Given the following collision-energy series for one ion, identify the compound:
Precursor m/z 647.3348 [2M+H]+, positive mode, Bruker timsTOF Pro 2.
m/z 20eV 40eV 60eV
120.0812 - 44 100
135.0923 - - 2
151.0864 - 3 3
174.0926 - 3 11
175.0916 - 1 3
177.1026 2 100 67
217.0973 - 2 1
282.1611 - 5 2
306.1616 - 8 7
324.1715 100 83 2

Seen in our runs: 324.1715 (C19H22N3O2+) tops the low-energy scan, 120.0812 (C8H10N+) tops the high-energy scan.
1. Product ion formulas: 324.1715 C19H22N3O2+; 177.1026 C10H13N2O+; 174.0926 C11H12NO+; 120.0812 C8H10N+
2. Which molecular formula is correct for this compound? C19H21N3O2
3. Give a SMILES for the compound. CC(=O)Nc1cccc(NC2CCN(c3ccc(C)cc3)C2=O)c1
